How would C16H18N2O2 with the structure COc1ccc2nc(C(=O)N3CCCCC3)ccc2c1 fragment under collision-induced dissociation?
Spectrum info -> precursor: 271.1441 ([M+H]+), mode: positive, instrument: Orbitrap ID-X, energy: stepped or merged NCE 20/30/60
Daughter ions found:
#M/Z	Rel. Int.	annotation
158.0601	100	C10H8NO+
271.1443	95	C16H19N2O2+
176.0707	92
143.0367	8	C9H5NO+
103.0541	6
